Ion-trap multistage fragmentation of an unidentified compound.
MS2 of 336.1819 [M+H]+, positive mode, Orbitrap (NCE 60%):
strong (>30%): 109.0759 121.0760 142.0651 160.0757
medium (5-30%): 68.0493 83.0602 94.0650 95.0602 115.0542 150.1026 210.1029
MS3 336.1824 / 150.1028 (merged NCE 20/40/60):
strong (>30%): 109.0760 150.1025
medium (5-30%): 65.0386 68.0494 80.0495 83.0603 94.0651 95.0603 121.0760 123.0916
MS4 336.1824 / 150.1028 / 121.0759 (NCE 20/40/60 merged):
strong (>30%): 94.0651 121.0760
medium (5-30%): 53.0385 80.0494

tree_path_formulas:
C19H22N5O+, minus C11H10N2O gives C8H12N3+, minus CH3N gives C7H9N2+
1. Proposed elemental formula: C19H21N5O
2. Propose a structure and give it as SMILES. Cc1cc(C(=O)N2CC(N)C(c3cn(C)cn3)C2)nc2ccccc12
